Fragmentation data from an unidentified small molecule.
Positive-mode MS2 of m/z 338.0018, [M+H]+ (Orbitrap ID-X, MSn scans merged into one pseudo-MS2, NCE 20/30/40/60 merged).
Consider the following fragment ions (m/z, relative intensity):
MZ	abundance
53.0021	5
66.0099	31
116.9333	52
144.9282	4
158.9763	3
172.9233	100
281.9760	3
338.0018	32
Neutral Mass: 336.9950
Precursor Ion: C14H13BrNO4+
Fragments: 172.9233 C5H2BrO2+, 144.9282 C4H2BrO+, 116.9333 C3H2Br+, 66.0099 C4H2O+, 53.0021 C3HO+
Formula: C14H12BrNO4
Rdbe: 9
Groups: ester, amide, benzene ring, furan, aryl bromide
Smiles: CCC(=O)Nc1ccc(OC(=O)c2ccc(Br)o2)cc1
